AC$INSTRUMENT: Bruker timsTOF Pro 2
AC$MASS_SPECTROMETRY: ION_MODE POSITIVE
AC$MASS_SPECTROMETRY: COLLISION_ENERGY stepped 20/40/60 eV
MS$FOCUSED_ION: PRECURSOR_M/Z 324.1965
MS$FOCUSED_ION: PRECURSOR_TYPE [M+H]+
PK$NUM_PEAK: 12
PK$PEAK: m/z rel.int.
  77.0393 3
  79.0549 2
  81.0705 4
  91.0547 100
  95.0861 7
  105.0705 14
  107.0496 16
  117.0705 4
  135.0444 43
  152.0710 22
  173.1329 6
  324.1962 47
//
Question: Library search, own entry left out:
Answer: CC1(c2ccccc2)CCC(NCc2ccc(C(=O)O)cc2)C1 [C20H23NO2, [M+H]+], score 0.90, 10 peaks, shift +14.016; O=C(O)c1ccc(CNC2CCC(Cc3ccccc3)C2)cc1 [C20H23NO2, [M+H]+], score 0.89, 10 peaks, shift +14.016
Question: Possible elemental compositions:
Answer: C13H27ClFN5O (+1.3 ppm), C12H27FN5O2P (+1.8 ppm), C21H25NO2 (+2.1 ppm), C14H30NO5P (+9.5 ppm); 22 CHNOPSFCl formulas within 10 ppm
Question: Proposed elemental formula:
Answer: C21H25NO2
Question: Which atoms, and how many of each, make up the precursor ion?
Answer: C21H26NO2+
Question: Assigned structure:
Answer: O=C(O)c1ccc(CNC2CCCCC2Cc2ccccc2)cc1
